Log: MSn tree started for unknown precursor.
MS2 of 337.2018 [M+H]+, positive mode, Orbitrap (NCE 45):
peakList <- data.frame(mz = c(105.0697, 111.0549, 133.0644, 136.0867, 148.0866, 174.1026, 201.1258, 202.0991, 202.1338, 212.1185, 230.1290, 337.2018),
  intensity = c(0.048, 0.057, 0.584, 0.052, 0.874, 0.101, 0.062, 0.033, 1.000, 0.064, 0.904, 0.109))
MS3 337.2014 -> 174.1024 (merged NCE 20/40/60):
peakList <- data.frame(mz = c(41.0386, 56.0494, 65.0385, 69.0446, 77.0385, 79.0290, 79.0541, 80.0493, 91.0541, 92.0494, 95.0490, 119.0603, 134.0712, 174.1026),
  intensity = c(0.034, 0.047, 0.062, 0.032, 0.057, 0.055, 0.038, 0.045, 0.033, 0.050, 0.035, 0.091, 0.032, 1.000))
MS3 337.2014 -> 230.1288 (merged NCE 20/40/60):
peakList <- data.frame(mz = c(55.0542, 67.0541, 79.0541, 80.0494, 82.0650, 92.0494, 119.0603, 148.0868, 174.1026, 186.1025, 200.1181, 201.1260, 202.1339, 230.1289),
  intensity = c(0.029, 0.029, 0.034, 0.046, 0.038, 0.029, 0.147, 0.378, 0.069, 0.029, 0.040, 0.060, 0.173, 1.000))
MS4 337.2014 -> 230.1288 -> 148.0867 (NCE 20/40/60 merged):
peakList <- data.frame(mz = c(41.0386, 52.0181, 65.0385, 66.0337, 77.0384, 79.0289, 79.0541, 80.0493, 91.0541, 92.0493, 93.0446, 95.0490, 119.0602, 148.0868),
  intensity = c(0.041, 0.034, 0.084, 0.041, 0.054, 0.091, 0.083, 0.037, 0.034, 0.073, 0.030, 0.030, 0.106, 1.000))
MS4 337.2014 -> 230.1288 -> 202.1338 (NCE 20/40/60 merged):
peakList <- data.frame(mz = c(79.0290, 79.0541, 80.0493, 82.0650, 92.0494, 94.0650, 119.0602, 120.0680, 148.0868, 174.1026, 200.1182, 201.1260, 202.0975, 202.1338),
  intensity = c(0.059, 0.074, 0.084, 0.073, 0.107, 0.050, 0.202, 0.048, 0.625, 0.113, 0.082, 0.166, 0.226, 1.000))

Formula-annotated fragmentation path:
C20H25N4O+ -(C10H13NO)-> C10H12N3+
C20H25N4O+ -(C7H9N)-> C13H16N3O+ -(C5H6O)-> C8H10N3+
C20H25N4O+ -(C7H9N)-> C13H16N3O+ -(CO)-> C12H16N3+
formula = C20H24N4O
smiles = c1cc(C)cc(NC(=O)C2CCN(c3ccc(C4CC4)nn3)CC2)c1
name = 1-(6-cyclopropylpyridazin-3-yl)-N-(3-methylphenyl)piperidine-4-carboxamide
